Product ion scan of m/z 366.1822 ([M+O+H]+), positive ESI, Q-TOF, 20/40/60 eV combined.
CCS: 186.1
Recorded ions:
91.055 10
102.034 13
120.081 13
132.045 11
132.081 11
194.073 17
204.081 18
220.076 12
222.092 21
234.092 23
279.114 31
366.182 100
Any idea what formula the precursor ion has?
C21H24N3O3+
Give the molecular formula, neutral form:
C21H23N3O2
Which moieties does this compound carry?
amide, tertiary amine, nitrile, benzene ring, pyrrolidine
2D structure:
C1CCCN1Cc1cccc(CNC(=O)COc2ccc(C#N)cc2)c1
Name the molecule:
2-(4-cyanophenoxy)-N-({3-[(pyrrolidin-1-yl)methyl]phenyl}methyl)acetamide
